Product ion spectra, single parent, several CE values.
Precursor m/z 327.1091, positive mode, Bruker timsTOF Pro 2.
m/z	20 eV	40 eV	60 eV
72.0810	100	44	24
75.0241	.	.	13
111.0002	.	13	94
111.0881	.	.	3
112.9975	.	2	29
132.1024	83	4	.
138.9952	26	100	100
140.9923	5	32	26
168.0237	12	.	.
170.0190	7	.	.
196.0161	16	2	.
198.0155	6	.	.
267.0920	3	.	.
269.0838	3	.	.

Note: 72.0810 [C4H10N+] is the top peak at low CE, replaced by 138.9952 [C7H4ClO+] once the energy is high.
{"adduct": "[M+H]+", "formula": "C15H19ClN2O4", "smiles": "CCC(C)(NC(=O)CNC(=O)c1cccc(Cl)c1)C(=O)OC"}
